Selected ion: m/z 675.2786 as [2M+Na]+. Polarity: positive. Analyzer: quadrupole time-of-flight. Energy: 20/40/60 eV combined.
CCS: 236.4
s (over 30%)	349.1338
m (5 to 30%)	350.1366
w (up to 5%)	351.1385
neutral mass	326.1442
formula	C16H20F2N2O3
